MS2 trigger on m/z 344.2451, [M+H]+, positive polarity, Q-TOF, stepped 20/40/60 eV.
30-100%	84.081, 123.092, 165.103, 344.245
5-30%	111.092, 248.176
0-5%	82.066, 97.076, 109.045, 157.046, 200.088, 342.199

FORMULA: C19H29N5O
SMILES: CCc1nccn1C1CCCN(C(=O)CCc2c(C)nn(C)c2C)C1
NAME: 1-[3-(2-ethyl-1H-imidazol-1-yl)piperidin-1-yl]-3-(1,3,5-trimethyl-1H-pyrazol-4-yl)propan-1-one
